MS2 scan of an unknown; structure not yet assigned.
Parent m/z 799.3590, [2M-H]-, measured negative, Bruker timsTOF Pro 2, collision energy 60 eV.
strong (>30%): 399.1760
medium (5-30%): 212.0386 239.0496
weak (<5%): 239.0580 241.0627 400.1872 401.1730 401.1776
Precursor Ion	C44H55N4O6S2-
Fragments	239.0496 C10H11N2O3S-; 212.0386 C9H10NO3S-
Formula	C22H28N2O3S
Rdbe	10
Groups	amide; sulfonamide; benzene ring
Smiles	O=S(=O)(NCC1(c2ccccc2)CCCCC1)c1ccc(CNC(C)=O)cc1
Name	N-[(4-{[(1-phenylcyclohexyl)methyl]sulfamoyl}phenyl)methyl]acetamide
